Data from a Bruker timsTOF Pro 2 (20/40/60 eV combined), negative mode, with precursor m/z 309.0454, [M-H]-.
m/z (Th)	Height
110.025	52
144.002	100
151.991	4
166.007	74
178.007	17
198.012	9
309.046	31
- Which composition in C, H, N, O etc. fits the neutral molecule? C14H12ClFN2O3
- Proposed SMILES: O=C(CCNC(=O)c1ccco1)Nc1cccc(Cl)c1F
